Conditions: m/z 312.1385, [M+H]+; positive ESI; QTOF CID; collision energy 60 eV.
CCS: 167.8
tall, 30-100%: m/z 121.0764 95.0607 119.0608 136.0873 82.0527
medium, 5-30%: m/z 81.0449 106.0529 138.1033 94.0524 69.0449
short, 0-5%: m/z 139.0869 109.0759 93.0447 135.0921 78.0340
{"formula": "C14H21N3O3S", "smiles": "O=C(CS(=O)(=O)C1CCCC1)NC1CCc2nccn2C1"}
